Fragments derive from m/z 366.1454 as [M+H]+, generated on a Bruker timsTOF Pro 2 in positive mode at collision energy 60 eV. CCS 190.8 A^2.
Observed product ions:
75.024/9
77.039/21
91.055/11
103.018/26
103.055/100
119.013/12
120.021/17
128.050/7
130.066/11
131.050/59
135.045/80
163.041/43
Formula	C20H19N3O4
Smiles	COC(=O)c1cccc(C(=O)NC(Cc2nc(C)no2)c2ccccc2)c1
